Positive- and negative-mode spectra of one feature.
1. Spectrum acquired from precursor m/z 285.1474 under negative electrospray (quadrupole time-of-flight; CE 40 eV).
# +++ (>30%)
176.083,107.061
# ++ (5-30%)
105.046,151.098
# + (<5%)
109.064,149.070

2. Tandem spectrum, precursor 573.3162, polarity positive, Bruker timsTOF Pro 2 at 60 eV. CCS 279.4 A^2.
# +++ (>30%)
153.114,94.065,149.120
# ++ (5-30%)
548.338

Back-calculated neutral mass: 286.1547 from 285.1474 as [M-H]-, 286.1545 from 573.3162 as [2M+H]+.
1. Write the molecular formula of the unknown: C14H18N6O
2. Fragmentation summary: from the [2M+H]+ precursor, 153.114 C7H13N4+
3. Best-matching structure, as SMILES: CCc1nnc2n1CCN(C(=O)c1n[nH]c3c1CCC3)C2
